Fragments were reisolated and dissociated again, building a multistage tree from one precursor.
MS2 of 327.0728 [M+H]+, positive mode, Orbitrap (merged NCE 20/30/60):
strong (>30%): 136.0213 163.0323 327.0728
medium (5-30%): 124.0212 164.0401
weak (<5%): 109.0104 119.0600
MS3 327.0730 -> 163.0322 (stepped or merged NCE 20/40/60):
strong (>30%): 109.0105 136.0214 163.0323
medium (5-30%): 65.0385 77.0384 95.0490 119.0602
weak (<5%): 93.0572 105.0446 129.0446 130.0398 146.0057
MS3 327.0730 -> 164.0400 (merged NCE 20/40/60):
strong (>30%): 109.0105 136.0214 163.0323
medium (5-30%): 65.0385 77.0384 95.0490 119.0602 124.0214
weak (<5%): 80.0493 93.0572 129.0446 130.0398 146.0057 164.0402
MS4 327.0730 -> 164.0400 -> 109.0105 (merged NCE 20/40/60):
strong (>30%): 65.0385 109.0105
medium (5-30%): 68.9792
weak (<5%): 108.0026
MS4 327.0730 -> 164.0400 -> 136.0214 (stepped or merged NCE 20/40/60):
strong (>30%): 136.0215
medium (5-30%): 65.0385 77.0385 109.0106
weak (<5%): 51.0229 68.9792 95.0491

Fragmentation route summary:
C16H15N4S2+ -(C8H8N2S)-> C8H7N2S+
C16H15N4S2+ -(C8H7N2S)-> C8H8N2S+ -(C2H3N2)-> C6H5S+
C16H15N4S2+ -(C8H7N2S)-> C8H8N2S+ -(CH2N)-> C7H6NS+
Q: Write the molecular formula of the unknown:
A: C16H14N4S2
Q: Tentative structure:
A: c1ccc2c(c1)N=C(NNC1=Nc3ccccc3SC1)CS2
